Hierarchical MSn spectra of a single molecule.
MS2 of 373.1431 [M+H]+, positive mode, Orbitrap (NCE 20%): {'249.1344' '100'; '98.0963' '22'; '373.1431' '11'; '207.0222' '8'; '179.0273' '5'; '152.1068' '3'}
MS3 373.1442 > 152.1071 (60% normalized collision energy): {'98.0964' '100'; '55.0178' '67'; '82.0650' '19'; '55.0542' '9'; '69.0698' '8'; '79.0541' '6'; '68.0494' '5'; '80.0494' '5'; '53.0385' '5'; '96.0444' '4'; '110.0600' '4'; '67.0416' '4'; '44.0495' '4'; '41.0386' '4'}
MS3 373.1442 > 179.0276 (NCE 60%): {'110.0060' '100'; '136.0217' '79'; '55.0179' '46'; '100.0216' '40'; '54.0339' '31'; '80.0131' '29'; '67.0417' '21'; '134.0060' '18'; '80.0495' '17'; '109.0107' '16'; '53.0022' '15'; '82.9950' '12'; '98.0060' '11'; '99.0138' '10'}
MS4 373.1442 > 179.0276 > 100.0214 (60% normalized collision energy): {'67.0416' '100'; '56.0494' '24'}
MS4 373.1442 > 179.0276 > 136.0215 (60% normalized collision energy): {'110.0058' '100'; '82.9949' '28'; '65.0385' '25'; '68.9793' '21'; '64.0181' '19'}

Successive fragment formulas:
C17H21N6O2S+ -(C8H7N5OS)-> C9H14NO+
C17H21N6O2S+ -(C9H14N4O)-> C8H7N2OS+ -(CHNO)-> C7H6NS+
Identify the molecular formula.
C17H20N6O2S
Enter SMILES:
O=C(CCc1nc(-c2cccs2)no1)N1CCC(Cn2ccnn2)CC1
